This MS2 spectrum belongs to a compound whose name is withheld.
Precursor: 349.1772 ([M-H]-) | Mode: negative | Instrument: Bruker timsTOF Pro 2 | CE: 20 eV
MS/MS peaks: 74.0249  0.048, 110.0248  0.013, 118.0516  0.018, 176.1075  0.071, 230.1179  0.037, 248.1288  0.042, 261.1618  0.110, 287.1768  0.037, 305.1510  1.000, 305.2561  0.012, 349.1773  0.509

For [M-H]- the neutral molecule weighs 349.1772 + 1.0073 = 350.1845.
Accurate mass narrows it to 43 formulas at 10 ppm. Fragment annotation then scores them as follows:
C18H26N2O5 +0.9 ppm, 99%
C11H26N8O3S -1.1 ppm, 99%
C12H27N6O4P +3.8 ppm, 99%
C14H22N8O3 +8.5 ppm, 99%
Fragments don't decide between C18H26N2O5 and C14H22N8O3 here. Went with C18H26N2O5 (+0.9 ppm, RDBE 7).
Interpretation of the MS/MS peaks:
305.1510 C16H21N2O4-, loss of C2H4O
287.1768 C17H23N2O2-, loss of CH2O3
261.1618 C15H21N2O2-, loss of C3H4O3
230.1179 C14H16NO2-, loss of C4H9NO3
176.1075 C11H14NO-, loss of C7H11NO4
74.0249 C2H4NO2-, loss of C16H21NO3; glycinate
Likely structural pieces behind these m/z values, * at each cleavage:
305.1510 *C(NC(=O)C(C)NC(=O)c1ccc(C(C)(C)C)cc1)C(=O)O
287.1768 *C(C)C(*)NC(=O)C(C)NC(=O)c1ccc(C(C)(C)C)cc1
261.1618 *C(*)NC(=O)C(C)NC(=O)c1ccc(C(C)(C)C)cc1
230.1179 *C(=O)C(C)NC(=O)c1ccc(C(C)(C)C)cc1
These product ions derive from CC(NC(=O)c1ccc(C(C)(C)C)cc1)C(=O)NC(C(=O)O)C(C)O, molecular formula C18H26N2O5.
